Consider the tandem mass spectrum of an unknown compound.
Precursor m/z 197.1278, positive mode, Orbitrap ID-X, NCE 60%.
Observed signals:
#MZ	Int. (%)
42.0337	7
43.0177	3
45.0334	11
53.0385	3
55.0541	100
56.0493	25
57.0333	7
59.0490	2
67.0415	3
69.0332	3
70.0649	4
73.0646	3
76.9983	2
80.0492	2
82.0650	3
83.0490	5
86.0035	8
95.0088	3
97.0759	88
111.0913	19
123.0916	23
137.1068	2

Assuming [M+H]+, what neutral mass results? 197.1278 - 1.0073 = 196.1205 Da.
5 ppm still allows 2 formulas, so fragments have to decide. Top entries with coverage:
C5H17ClN6 +1.0 ppm, 0%
C10H16N2O2 -3.3 ppm, 96%
m/z 123.0916: C7H11N2+ (C10H16N2O2); unassigned (C5H17ClN6).
best_formula=C10H16N2O2 ppm_error=-3.3 rdbe=4
Product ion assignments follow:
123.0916 C7H11N2+, loss of C3H6O2 (methyl acetate or propionic acid)
111.0913 C6H11N2+, loss of C4H6O2
97.0759 C5H9N2+, loss of C5H8O2
83.0490 C5H7O+, loss of C5H10N2O
57.0333 C3H5O+, loss of C7H12N2O
55.0541 C4H7+, loss of C6H10N2O2
45.0334 C2H5O+, loss of C8H12N2O
The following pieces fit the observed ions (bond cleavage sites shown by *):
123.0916 *C(C)n1nc(C)cc1C
97.0759 *n1nc(C)cc1C
83.0490 *C(=O)C(C)C(*)C
57.0333 *C(=O)C(*)C
The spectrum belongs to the C10H16N2O2 compound Cc1cc(C)n(C(C)C(C)C(=O)O)n1.
